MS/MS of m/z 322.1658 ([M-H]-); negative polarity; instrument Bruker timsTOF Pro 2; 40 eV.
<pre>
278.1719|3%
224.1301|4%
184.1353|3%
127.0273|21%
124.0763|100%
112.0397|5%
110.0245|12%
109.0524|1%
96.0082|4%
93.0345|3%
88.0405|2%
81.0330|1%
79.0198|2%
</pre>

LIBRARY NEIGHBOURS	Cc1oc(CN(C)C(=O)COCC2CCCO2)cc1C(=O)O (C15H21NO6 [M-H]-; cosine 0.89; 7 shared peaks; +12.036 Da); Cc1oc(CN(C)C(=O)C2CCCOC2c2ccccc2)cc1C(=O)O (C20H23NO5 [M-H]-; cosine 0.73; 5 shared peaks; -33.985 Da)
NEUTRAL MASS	323.1733
CANDIDATE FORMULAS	C17H25NO5 (-0.6 ppm), C18H29NS2 (-3.3 ppm), C10H22F5N5O (-4.3 ppm), C15H30FNOS2 (-6.8 ppm), C15H24F3NO3 (+7.0 ppm); 21 CHNOPSFCl formulas within 10 ppm
FORMULA	C17H25NO5
FRAGMENTS	224.1301 C12H18NO3-; 184.1353 C10H18NO2-; 124.0763 C7H10NO-; 112.0397 C5H6NO2-
SMILES	Cc1oc(CN(C)C(=O)COC2CCCC(C)C2)cc1C(=O)O
NAME	2-methyl-5-({N-methyl-2-[(3-methylcyclohexyl)oxy]acetamido}methyl)furan-3-carboxylic acid
